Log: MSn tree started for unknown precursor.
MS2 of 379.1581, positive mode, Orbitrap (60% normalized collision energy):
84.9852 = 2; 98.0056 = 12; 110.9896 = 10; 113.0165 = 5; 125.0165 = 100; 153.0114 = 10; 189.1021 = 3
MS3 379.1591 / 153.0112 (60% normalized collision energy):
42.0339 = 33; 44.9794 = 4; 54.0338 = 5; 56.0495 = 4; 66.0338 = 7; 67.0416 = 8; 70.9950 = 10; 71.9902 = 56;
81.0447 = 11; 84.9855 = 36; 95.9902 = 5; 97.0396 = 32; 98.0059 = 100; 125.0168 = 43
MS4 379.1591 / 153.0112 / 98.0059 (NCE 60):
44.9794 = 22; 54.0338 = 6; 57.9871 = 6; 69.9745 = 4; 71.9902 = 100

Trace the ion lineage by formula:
C21H23N4OS+, minus C15H18N2 gives C6H5N2OS+, minus C2HNO gives C4H4NS+
{"adduct": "[M+H]+", "formula": "C21H22N4OS", "smiles": "O=C(CSc1ncccn1)Nc1c(C#N)c2c(c3c1CCCC3)CCCC2"}
